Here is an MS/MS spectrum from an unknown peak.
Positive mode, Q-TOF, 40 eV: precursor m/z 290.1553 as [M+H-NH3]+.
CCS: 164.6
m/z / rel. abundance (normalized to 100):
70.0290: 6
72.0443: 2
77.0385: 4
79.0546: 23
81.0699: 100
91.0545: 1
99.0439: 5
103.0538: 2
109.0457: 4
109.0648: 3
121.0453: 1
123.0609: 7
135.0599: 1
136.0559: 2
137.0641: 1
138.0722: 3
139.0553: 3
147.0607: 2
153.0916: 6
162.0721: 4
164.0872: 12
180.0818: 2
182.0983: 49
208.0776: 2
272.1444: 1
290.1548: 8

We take [M+H-NH3]+, so the intact neutral weighs 290.1553 + 16.0193 = 306.1746 Da.
17 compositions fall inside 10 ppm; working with C17H23FN2O2 (+0.7 ppm; RDBE 7).
Reading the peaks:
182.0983 C10H13FNO+, loss of C7H8O
164.0872 C10H11FN+, loss of C7H10O2
123.0609 C8H8F+, loss of C9H13NO2
81.0699 C6H9+, loss of C11H12FNO2
79.0546 C6H7+, loss of C11H14FNO2
Best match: NC1CCCC(C(=O)N2CCOC(c3ccccc3F)C2)C1 [C17H23FN2O2]
